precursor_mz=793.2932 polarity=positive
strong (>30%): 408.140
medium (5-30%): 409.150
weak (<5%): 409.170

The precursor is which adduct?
[2M+Na]+
What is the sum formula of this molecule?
C21H23NO6
Which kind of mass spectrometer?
Bruker timsTOF Pro 2
Collision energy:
40 eV
Collision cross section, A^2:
287.6
